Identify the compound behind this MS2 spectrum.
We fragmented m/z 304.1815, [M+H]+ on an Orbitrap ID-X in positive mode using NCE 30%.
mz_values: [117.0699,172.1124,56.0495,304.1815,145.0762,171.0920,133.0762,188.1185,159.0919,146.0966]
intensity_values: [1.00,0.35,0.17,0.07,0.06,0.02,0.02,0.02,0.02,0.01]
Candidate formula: C20H21N3
Best-matching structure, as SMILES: C1c2ccccc2CC1N1CC(n2c(C)nc3ccccc32)C1
